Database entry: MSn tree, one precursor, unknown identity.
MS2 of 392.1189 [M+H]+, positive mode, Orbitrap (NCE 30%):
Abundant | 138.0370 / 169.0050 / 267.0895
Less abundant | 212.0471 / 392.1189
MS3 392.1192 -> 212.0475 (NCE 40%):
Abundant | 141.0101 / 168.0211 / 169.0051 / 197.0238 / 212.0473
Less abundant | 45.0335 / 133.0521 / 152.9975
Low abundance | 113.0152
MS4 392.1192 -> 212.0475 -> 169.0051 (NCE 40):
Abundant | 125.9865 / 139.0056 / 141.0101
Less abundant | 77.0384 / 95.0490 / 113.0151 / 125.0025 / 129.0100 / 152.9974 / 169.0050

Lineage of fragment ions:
C19H23ClN3O2S+ -(C9H12N2S)-> C10H11ClNO2+ -(C2H5N)-> C8H6ClO2+
Q: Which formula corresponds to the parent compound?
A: C19H22ClN3O2S
Q: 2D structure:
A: COc1ccc(Cl)cc1C(=O)N1CCN(Cc2nc(C3CC3)cs2)CC1
